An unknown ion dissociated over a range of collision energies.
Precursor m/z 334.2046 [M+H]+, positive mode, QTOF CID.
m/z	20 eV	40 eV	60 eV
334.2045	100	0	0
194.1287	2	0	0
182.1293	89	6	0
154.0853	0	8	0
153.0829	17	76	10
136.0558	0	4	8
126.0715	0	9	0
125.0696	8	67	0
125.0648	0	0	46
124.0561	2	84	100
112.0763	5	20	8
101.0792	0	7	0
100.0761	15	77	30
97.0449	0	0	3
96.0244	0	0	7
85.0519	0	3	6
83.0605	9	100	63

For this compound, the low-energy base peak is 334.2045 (C17H25FN5O+) and the high-energy base peak is 124.0561 (C7H7FN+).
Question: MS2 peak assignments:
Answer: 182.1293 C9H16N3O+, 153.0829 C8H10FN2+, 125.0696 C6H9N2O+, 125.0648 C7H8FN+, 124.0561 C7H7FN+, 112.0763 C6H10NO+, 100.0761 C5H10NO+, 83.0605 C4H7N2+
Question: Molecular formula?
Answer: C17H24FN5O
Question: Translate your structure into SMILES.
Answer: CC(NCC1OCCN(C)C1c1cncn1C)c1cncc(F)c1
